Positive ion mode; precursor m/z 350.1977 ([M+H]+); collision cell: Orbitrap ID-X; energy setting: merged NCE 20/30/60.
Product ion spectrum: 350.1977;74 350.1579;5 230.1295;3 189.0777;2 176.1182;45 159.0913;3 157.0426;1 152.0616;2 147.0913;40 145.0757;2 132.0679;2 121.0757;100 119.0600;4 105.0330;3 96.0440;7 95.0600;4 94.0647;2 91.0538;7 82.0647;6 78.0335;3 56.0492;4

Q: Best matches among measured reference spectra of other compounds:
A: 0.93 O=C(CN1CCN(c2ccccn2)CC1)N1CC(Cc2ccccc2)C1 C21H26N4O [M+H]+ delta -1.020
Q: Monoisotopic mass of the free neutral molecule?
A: 349.1903
Q: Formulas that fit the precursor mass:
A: C12H25ClFN9 (-0.4 ppm), C20H23N5O (+0.5 ppm), C12H24F5N5O (+0.9 ppm), C19H28ClN3O (-4.8 ppm), C17H29F2NO2S (+4.9 ppm); 15 CHNOPSFCl formulas within 5 ppm
Q: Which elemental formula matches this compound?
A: C20H23N5O
Q: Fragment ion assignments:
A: 176.1182 C10H14N3+, 147.0913 C9H11N2+, 121.0757 C7H9N2+
Q: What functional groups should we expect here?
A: amide, tertiary amine, benzene ring, pyridine, piperazine
Q: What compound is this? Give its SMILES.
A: c1cccc(C2CC=NN2C(=O)CN2CCN(c3ccccn3)CC2)c1
